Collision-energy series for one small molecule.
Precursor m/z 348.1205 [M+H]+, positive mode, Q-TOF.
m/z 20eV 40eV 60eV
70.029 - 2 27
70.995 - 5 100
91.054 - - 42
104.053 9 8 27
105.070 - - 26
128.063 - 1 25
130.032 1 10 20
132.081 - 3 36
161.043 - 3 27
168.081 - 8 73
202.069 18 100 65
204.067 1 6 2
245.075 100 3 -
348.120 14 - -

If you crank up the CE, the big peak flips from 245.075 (C13H13N2OS+) to 70.995 (C3H3S+).
fragments	245.075 C13H13N2OS+; 202.069 C12H12NS+; 130.032 C5H8NOS+; 105.070 C8H9+; 104.053 C4H10NS+; 91.054 C7H7+; 70.995 C3H3S+; 70.029 C3H4NO+
formula	C17H21N3OS2
smiles	O=C(NCc1csc(CCc2ccccc2)n1)N1CCSCC1
